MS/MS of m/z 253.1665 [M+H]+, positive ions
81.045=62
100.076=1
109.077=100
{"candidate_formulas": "C12H20N4O2 (+2.4 ppm), C11H25ClN2O2 (-4.9 ppm), C11H24O6 (+7.7 ppm); 6 CHNOPSFCl formulas within 10 ppm", "formula": "C12H20N4O2", "smiles": "c1nn(CC)cc1CN1CC(OC)CC1C(N)=O", "instrument": "Bruker timsTOF Pro 2", "collision_energy": "40 eV", "ccs": "158.0"}
